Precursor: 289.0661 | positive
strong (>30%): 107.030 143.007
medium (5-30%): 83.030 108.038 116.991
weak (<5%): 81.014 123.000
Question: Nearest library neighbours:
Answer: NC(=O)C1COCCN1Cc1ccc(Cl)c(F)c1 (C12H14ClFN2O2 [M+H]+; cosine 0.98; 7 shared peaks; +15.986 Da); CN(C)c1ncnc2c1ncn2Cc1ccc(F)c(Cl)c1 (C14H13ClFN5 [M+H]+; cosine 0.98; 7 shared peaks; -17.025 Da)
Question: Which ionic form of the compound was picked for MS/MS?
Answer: [M+H]+
Question: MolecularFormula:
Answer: C14H10ClFN4
Question: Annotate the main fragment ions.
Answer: 143.007 C7H5ClF+; 123.000 C7H4Cl+; 108.038 C7H5F+; 107.030 C7H4F+
Question: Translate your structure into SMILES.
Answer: Fc1ccc(Cl)c(Cn2ccnc2-c2cnccn2)c1
Question: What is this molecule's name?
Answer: 2-{1-[(2-chloro-5-fluorophenyl)methyl]-1H-imidazol-2-yl}pyrazine
Question: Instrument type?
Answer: Bruker timsTOF Pro 2
Question: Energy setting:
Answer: 60 eV
